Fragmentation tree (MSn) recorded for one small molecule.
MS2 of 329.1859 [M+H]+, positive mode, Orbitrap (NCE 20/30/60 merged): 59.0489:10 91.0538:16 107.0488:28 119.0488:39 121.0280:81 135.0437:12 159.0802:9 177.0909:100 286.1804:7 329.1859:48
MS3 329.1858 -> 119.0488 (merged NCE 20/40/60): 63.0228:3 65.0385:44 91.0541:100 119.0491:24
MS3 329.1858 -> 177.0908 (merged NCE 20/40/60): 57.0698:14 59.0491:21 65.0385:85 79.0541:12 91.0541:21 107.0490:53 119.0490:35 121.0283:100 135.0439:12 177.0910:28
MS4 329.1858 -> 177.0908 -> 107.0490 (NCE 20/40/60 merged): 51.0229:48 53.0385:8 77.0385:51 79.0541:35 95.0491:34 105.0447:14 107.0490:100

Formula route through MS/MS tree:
C19H25N2O3+ -(C11H18N2O2)-> C8H7O+
C19H25N2O3+ -(C8H12N2O)-> C11H13O2+ -(C4H6O)-> C7H7O+
Which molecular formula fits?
C19H24N2O3
Report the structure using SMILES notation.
CCCCOc1ccccc1C(=O)Nc1onc2c1CC(C)CC2
